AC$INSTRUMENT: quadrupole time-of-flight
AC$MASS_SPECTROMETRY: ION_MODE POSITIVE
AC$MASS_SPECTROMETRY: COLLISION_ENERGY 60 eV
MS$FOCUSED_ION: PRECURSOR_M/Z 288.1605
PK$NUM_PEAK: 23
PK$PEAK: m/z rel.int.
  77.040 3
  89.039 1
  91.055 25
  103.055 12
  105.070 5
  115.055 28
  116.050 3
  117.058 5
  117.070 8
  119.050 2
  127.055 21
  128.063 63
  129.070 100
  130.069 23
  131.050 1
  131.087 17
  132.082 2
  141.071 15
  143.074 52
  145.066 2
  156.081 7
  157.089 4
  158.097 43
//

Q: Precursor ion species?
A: [M+H]+
Q: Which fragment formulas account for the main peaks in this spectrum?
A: 158.097 C11H12N+, 143.074 C10H9N+, 131.087 C10H11+, 129.070 C10H9+, 128.063 C10H8+, 127.055 C10H7+, 115.055 C9H7+, 91.055 C7H7+
Q: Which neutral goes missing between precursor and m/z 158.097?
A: C6H10O3
Q: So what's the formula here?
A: C17H21NO3
Q: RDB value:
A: 8
Q: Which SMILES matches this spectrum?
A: O=C(COCC1CC1)N1CCC2(C1)OCc1ccccc12
